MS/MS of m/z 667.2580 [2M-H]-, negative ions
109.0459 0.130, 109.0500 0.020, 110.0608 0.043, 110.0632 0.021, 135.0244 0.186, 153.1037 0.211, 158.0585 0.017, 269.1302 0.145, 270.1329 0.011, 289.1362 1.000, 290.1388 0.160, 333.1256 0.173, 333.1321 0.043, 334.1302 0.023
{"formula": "C17H19FN2O4", "precursor_ion": "C34H37F2N4O8-", "fragments": "333.1256 C17H18FN2O4-, 153.1037 C8H13N2O-, 110.0608 C6H8NO-, 109.0459 C7H6F-", "smiles": "O=C(Cc1ccccc1F)N1CCN(C(=O)C2(C(=O)O)CC2)CC1", "instrument": "Bruker timsTOF Pro 2", "collision_energy": "40 eV", "ccs": "244.6"}
